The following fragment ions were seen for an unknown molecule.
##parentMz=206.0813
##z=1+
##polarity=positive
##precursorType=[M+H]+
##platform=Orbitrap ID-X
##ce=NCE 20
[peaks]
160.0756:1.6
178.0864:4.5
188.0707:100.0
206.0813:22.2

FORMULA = C11H11NO3
SMILES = O=C(O)c1cccc(N2CCCC2=O)c1
